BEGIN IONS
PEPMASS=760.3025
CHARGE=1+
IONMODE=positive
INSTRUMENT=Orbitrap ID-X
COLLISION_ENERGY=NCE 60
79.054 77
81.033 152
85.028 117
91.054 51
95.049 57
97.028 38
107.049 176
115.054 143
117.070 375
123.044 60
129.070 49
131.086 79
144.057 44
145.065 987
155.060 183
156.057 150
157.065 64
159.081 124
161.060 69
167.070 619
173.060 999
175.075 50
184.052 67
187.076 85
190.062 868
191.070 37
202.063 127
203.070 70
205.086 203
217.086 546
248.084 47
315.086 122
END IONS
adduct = [M+NH4]+
neutral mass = 742.2684
formula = C34H46O18
fragments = 217.086 C13H13O3+, 205.086 C12H13O3+, 190.062 C11H10O3+, 173.060 C11H9O2+, 167.070 C9H11O3+, 145.065 C10H9O+, 107.049 C7H7O+, 81.033 C5H5O+
class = Lignan glycosides
np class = Shikimates and Phenylpropanoids / Lignans / Furofuranoid lignans
name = Liriodendrin
smiles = OC1C(Oc2c(OC)cc(C3OCC4C(c5cc(OC)c(OC6OC(CO)C(O)C(O)C6O)c(OC)c5)OCC34)cc2OC)OC(CO)C(O)C1O
reported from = Eleutherococcus senticosus, Viscum album, Kalopanax septemlobus, Sargentodoxa cuneata and 27 more
